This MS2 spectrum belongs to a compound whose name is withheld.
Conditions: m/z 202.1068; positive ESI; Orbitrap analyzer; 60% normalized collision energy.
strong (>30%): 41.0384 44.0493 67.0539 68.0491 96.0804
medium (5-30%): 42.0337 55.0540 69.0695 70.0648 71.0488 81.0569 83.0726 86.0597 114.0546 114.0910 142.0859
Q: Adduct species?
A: [M+H]+
Q: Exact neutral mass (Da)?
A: 201.1001
Q: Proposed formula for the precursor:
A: C9H16NO4+
Q: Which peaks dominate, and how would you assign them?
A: 96.0804 C6H10N+, 68.0491 C4H6N+, 67.0539 C5H7+, 44.0493 C2H6N+, 41.0384 C3H5+
Q: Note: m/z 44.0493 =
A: C2H6N+
Q: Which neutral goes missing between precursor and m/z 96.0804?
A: C3H6O4
Q: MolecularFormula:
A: C9H15NO4
Q: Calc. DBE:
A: 3
Q: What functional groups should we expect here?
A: carboxylic acid, lactam, methoxy
Q: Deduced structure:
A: COC1CCCCN(CC(=O)O)C1=O
